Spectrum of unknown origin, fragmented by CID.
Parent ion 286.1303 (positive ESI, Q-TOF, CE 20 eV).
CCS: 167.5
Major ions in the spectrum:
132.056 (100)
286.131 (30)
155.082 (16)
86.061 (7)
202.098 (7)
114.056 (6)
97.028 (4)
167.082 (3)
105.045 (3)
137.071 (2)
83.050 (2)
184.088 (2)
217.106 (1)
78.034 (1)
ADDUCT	[M+H]+
NEUTRAL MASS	285.1226
PRECURSOR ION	C14H16N5O2+
FRAGMENTS	202.098 C11H12N3O+, 167.082 C8H11N2O2+, 155.082 C7H11N2O2+, 132.056 C7H6N3+, 86.061 C4H8NO+
FORMULA	C14H15N5O2
RDBE	10
GROUPS	aniline nitrogen, nitrile, pyridine
SMILES	Cc1noc(C2OCCC2CNc2cccnc2C#N)n1
